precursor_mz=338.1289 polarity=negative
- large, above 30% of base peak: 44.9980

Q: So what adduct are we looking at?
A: [M+HCOO]-
Q: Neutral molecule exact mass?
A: 293.1310
Q: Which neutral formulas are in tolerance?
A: C11H21FN3O3P (+0.8 ppm), C13H19N5OS (-1.1 ppm), C7H18F3N5O4 (-1.3 ppm), C12H23NO5S (+3.4 ppm), C15H20ClN3O (+4.1 ppm); 11 CHNOPSFCl formulas within 5 ppm
Q: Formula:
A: C13H19N5OS
Q: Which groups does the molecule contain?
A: urea; pyrazole; thiazole
Q: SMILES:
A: Cc1ncc(CNC(=O)NC(C)c2cnn(C)c2C)s1
Q: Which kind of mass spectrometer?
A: Orbitrap ID-X
Q: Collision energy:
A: NCE 20%
